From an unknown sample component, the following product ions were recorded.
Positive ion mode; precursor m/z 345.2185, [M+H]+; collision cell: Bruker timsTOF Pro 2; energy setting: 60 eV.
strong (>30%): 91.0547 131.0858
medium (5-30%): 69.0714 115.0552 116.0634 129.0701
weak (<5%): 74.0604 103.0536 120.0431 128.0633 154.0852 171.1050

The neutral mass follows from [M+H]+ as 345.2185 - 1.0073 = 344.2112 Da.
26 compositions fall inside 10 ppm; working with C20H28N2O3 (+3.6 ppm; RDBE 8).
Working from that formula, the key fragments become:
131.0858 C10H11+, loss of C10H18N2O3
129.0701 C10H9+, loss of C10H20N2O3
116.0634 C9H8+, loss of C11H21N2O3
115.0552 C9H7+, loss of C11H22N2O3
91.0547 C7H7+, loss of C13H22N2O3; benzyl/tropylium
74.0604 C3H8NO+, loss of C17H21NO2
69.0714 C5H9+, loss of C15H20N2O3
Structural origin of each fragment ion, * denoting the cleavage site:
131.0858 *CC1CCc2ccccc21
129.0701 *CC1CCc2ccccc21
116.0634 *C1CCc2ccccc21
115.0552 *C1CCc2ccccc21
Spectrum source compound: C(=O)(NC(C(=O)NCC1CCc2ccccc21)C(C)O)C1CCCC1, C20H28N2O3.
Configuration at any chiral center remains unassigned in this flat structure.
